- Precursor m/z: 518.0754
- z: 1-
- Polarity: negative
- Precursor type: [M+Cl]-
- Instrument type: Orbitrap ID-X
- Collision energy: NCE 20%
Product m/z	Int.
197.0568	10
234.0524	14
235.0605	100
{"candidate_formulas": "C24H19F2N3O4S (-0.9 ppm), C16H27Cl2F3N3O4P (-1.7 ppm), C14H28F2N3O7PS2 (-3.0 ppm), C20H22ClN3O9 (+3.2 ppm); 200 CHNOPSFCl formulas within 5 ppm", "formula": "C24H19F2N3O4S", "smiles": "O=c1ccn2c(c1O)C(=O)N1CCOCC1N2C1c2ccccc2SCc2c1ccc(F)c2F", "name": "Baloxavir"}
